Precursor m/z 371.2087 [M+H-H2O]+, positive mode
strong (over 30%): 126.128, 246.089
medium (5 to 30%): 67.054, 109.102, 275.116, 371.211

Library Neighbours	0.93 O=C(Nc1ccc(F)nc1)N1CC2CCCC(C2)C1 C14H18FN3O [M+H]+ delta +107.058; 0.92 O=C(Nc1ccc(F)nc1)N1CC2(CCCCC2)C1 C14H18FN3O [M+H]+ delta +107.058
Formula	C20H28N4O4
Fragments	246.089 C12H12N3O3+; 126.128 C8H16N+; 109.102 C8H13+
Smiles	O=C(NCC1(O)CCCCCC1)Nc1ccc2nc(N3CCOCC3)oc2c1
Instrument	Orbitrap ID-X
Collision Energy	30% (normalized)
